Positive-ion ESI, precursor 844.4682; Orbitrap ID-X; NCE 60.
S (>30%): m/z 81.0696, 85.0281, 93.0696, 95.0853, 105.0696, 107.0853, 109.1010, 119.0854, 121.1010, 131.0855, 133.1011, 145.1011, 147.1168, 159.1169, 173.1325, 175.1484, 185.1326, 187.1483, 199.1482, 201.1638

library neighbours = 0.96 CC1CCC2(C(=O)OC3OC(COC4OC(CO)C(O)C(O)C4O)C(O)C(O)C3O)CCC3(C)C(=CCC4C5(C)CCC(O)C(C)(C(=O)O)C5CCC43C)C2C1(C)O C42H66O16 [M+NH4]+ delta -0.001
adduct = [M+NH4]+
formula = C42H66O16
precursor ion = C42H70NO16+
smiles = C12(C)CCC3(C(=O)OC4OC(COC5OC(CO)C(O)C(O)C5O)C(O)C(O)C4O)CCC(C)(C)C(O)C3C1=CCC1C3(C)CCC(O)C(C)(C(=O)O)C3CCC12C
